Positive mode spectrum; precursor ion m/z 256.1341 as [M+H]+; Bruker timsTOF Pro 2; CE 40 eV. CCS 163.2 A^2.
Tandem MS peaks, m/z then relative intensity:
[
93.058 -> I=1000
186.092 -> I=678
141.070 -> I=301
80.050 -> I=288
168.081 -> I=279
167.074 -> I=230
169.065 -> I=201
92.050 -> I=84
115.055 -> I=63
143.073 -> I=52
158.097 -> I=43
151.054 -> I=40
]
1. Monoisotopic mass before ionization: 255.1259
2. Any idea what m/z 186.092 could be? C12H12NO+
3. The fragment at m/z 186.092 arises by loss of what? C4H6O
4. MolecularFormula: C16H17NO2
5. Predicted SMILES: CCCC(=O)Nc1cccc(Oc2ccccc2)c1
6. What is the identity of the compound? N-(3-phenoxyphenyl)butanamide
